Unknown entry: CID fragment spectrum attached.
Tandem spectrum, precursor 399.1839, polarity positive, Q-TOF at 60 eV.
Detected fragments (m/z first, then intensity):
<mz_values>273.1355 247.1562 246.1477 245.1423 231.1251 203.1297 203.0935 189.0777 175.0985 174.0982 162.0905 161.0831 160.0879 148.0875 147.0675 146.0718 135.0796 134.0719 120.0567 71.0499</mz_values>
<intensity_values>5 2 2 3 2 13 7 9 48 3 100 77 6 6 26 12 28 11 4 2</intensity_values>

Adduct [M+H]+ -> M = 399.1839 - 1.0073 = 398.1766 Da
101 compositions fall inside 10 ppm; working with C21H23FN4O3 (+3.0 ppm; RDBE 12).
Explained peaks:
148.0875 C8H10N3+, loss of C13H14FNO3
146.0718 C8H8N3+, loss of C13H16FNO3
Our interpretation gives N-{5,6-dimethyl-7-[(oxolan-2-yl)methyl]-7H-pyrrolo[2,3-d]pyrimidin-4-yl}-2-(2-fluorophenoxy)acetamide (C21H23FN4O3): Cc1c(C)n(CC2CCCO2)c2ncnc(NC(=O)COc3ccccc3F)c12
